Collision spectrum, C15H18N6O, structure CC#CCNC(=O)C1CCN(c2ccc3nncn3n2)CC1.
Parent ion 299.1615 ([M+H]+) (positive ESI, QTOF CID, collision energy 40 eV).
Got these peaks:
82.0655:61[C5H8N+] 121.0516:82[C5H5N4+] 148.0627:100[C6H6N5+] 174.0798:26[C8H8N5+] 202.1098:59[C10H12N5+] 230.1064:11[C11H12N5O+] 259.1308:35[C12H15N6O+] 299.1626:60[C15H19N6O+]
